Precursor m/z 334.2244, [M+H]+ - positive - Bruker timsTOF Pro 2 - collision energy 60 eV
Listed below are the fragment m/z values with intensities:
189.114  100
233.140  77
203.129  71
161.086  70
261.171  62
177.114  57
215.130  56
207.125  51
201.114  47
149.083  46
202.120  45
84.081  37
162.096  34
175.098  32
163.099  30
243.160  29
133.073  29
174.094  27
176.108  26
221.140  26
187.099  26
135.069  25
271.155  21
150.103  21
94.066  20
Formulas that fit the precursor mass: C17H27N5O2 (+1.9 ppm), C15H32N3O3P (-3.0 ppm), C12H27F4N5O (+5.9 ppm), C16H31NO6 (+6.0 ppm), C14H28F5N3 (-9.6 ppm); 12 CHNOPSFCl formulas within 10 ppm. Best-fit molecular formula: C17H27N5O2. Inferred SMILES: CCNC(=O)C1CCCN(c2cc(N3CCCC3CO)ncn2)C1. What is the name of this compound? N-ethyl-1-{6-[2-(hydroxymethyl)pyrrolidin-1-yl]pyrimidin-4-yl}piperidine-3-carboxamide.
